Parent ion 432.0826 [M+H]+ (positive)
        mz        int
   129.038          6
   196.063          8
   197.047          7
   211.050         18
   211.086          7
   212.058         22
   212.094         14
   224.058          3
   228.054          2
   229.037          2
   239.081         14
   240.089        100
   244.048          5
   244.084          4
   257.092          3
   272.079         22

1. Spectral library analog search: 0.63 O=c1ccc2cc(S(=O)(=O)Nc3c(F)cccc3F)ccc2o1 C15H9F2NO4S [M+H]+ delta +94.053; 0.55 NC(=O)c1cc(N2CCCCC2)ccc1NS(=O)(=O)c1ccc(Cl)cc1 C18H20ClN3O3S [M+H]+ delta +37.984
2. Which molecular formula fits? C20H15F2N3O4S
3. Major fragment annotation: 240.089 C14H12N2O2+, 239.081 C14H11N2O2+, 212.094 C13H12N2O+, 212.058 C12H8N2O2+, 211.050 C12H7N2O2+
4. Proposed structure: CCN1C(=O)c2cc(S(=O)(=O)Nc3cc(F)ccc3F)ccc2Oc2cccnc21
5. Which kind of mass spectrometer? Orbitrap ID-X
6. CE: 45% (normalized)
